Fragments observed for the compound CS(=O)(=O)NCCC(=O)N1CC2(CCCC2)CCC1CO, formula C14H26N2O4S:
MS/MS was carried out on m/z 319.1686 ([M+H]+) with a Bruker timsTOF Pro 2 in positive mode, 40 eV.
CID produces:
170.1548 100 C10H20NO+
108.0122 26 C2H6NO2S+
152.1445 21 C10H18N+
135.1178 13 C10H15+
206.1547 10 C13H20NO+
93.0708 7 C7H9+
109.1023 5 C8H13+
301.1584 5 C14H25N2O3S+
